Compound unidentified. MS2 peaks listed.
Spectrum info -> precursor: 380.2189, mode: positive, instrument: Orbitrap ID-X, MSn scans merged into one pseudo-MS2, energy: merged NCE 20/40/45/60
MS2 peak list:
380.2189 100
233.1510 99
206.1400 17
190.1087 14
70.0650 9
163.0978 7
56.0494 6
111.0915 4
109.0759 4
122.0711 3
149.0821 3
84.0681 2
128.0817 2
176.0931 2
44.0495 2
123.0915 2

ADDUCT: [M+H]+
FORMULA: C20H25N7O
NAME: 4-{3-ETHYL-[1,2,4]TRIAZOLO[4,3-B]PYRIDAZIN-7-YL}-N-(4-ETHYLPHENYL)PIPERAZINE-1-CARBOXAMIDE
SMILES: CCc1ccc(NC(=O)N2CCN(c3cnn4c(CC)nnc4c3)CC2)cc1
